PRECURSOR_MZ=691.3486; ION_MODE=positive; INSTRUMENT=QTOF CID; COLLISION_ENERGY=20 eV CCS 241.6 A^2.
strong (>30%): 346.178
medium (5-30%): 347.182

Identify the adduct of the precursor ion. [2M+H]+
Give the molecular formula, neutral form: C19H19N7
Can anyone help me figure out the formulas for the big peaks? 346.178 C19H20N7+
